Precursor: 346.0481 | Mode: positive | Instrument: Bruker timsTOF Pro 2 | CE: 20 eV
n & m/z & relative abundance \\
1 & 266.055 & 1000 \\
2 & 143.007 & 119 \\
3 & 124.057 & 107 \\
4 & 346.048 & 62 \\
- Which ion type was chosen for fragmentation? [M+H]+
- Neutral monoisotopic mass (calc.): 345.0402
- Molecular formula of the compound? C15H14ClF2NO2S
- Fragment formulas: 266.055 C14H11ClF2N+
- SMILES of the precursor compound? CS(=O)(=O)Cc1cc(F)ccc1NCc1cc(Cl)ccc1F
